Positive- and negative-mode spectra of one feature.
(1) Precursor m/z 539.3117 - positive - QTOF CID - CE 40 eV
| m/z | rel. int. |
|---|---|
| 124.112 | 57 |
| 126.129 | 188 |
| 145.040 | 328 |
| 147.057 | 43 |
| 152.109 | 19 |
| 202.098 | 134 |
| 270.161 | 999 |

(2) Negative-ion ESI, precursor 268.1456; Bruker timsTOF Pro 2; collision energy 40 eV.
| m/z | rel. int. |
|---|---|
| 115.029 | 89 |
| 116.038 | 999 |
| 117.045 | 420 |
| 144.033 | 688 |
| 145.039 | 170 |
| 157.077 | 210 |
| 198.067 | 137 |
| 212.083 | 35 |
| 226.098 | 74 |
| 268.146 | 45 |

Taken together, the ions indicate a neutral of 269.1522 from 539.3117 as [2M+H]+; 269.1529 from 268.1456 as [M-H]-.
Chemical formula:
C16H19N3O
Major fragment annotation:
from the [2M+H]+ precursor, 270.161 C16H20N3O+; 202.098 C11H12N3O+; 145.040 C8H5N2O+; 126.129 C8H16N+; 124.112 C8H14N+
Structure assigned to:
N-cyclopentyl-N-(prop-2-en-1-yl)-1H-pyrrolo[2,3-b]pyridine-3-carboxamide
SMILES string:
C=CCN(C(=O)c1c[nH]c2ncccc12)C1CCCC1
